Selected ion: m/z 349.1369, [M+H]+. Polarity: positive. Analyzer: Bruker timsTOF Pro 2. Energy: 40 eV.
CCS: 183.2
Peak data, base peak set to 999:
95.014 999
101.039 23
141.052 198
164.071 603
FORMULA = C18H18F2N2O3
SMILES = CC(NC(=O)C1CCCN1C(=O)c1ccco1)c1ccc(F)c(F)c1
